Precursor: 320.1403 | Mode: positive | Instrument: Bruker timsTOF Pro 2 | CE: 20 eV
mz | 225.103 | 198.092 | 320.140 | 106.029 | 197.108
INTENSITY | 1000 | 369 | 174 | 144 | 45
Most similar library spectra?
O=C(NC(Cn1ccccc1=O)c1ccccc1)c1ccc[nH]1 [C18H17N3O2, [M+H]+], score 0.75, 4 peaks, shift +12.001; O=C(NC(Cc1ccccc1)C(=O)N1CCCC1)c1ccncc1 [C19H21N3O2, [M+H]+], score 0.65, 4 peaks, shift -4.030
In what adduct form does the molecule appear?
[M+H]+
How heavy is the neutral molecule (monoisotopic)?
319.1321
Candidate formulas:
C19H17N3O2 (+3.0 ppm), C14H23FNO4P (-5.8 ppm), C10H20F3N3O5 (-7.8 ppm); 44 CHNOPSFCl formulas within 10 ppm
Suggest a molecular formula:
C19H17N3O2
Identify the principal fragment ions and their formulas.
225.103 C14H13N2O+, 198.092 C13H12NO+, 197.108 C13H13N2+, 106.029 C6H4NO+
Q: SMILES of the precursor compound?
O=C(NC(Cn1ccccc1=O)c1ccccc1)c1ccncc1
